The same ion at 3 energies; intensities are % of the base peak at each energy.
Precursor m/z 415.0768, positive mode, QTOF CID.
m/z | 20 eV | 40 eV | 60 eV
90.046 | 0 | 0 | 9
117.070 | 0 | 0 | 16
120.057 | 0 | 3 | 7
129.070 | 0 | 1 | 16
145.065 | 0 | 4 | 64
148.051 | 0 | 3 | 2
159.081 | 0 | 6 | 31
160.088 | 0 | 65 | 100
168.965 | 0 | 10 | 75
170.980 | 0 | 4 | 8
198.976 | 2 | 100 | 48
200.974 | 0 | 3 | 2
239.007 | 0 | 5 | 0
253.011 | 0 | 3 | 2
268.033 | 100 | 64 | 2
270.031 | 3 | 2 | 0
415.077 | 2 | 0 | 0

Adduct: [M+H]+
Formula: C19H19BrN4O2
Smiles: COc1ccc(Br)cc1C1CCCN1Cc1nc(-c2ccccn2)no1
